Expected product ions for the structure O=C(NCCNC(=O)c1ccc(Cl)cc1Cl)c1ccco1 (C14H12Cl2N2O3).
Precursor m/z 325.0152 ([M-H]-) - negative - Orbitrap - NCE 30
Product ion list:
[41.9980:100] <CNO->, [144.9609:11] <C6H3Cl2->, [179.0453:8] <C8H7N2O3->, [325.0140:3] <C14H11Cl2N2O3->
